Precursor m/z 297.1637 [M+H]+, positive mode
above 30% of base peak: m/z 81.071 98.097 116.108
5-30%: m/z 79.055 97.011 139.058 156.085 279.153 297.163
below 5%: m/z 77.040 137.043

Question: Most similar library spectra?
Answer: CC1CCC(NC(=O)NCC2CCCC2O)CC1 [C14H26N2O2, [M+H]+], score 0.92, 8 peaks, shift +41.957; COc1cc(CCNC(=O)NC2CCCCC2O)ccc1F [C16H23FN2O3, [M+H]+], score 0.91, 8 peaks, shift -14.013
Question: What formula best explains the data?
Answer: C15H24N2O2S
Question: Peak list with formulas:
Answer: 279.153 C15H23N2OS+; 156.085 C8H14NS+; 139.058 C8H11S+; 116.108 C6H14NO+; 98.097 C6H12N+; 97.011 C5H5S+; 81.071 C6H9+; 79.055 C6H7+
Question: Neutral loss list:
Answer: H2O (water) to 279.153
Question: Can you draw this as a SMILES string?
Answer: CC(CNC(=O)NC1CCCCC1O)Cc1cccs1
Question: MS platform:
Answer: Bruker timsTOF Pro 2
Question: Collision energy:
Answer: stepped 20/40/60 eV
Question: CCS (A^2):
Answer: 167.6
